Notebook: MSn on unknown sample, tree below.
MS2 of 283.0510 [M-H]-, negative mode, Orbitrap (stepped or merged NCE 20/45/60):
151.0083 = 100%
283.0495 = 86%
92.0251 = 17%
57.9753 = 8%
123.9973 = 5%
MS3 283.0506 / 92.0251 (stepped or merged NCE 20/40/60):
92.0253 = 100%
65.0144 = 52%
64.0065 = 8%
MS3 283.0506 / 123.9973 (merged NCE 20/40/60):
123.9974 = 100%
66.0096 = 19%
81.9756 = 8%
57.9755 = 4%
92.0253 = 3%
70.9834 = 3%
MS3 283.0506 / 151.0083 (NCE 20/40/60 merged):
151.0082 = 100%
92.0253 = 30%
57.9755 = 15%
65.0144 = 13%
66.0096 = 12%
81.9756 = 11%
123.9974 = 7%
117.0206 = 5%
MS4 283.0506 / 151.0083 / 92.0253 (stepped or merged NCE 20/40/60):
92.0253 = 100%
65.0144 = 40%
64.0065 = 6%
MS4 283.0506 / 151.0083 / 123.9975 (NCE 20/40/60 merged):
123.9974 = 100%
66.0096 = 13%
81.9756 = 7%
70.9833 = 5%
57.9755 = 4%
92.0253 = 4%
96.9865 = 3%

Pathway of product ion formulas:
C10H11N4O4S-, minus C5H8O4 gives C5H3N4S-, minus CHNS gives C4H2N3-
C10H11N4O4S-, minus C5H8O4 gives C5H3N4S-, minus CHN gives C4H2N3S-
{"formula": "C10H12N4O4S", "class": "Nucleosides, nucleotides, and analogues > Purine nucleosides", "smiles": "OCC1OC(n2cnc3c(=S)nc[nH]c32)C(O)C1O"}
